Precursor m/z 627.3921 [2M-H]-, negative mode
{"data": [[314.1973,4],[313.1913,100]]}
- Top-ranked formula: C19H26N2O2
- Write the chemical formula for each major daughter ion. 313.1913 C19H25N2O2-
- MS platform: Bruker timsTOF Pro 2
- CE: 20 eV
- CCS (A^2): 248.4
